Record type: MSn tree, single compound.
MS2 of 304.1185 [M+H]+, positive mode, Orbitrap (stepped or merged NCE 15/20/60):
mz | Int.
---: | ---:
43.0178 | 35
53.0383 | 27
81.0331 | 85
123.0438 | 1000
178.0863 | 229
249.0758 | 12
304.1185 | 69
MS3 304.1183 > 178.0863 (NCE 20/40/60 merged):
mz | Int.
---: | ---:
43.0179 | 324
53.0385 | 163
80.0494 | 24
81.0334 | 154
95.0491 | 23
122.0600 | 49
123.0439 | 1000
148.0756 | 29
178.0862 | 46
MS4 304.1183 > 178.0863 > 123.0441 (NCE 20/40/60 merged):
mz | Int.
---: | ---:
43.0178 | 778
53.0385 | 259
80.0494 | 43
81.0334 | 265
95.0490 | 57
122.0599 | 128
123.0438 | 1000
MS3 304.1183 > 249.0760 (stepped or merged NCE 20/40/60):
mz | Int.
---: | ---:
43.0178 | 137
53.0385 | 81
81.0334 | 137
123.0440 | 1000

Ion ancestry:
C16H18NO5+ -(C6H6O3)-> C10H12NO2+ -(C3H5N)-> C7H7O2+
C16H18NO5+ -(C3H5N)-> C13H13O5+
formula: C16H17NO5
smiles: Cc1cc(C(=O)N2CC(Oc3cc(C)oc(=O)c3)C2)c(C)o1
